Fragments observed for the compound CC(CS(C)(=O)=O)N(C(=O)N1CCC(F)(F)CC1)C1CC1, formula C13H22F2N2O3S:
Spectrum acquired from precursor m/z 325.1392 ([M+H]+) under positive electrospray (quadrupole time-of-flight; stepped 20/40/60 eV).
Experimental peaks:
(77.0203 42) <C3H3F2+>
(85.0453 104) <C5H6F+>
(121.0323 37) <C4H9O2S+>
(128.0511 119) <C6H7FNO+>
(148.0573 1000) <C6H8F2NO+>
(176.0744 39) <C7H14NO2S+>
(204.0691 173) <C8H14NO3S+>
(325.1394 129) <C13H23F2N2O3S+>
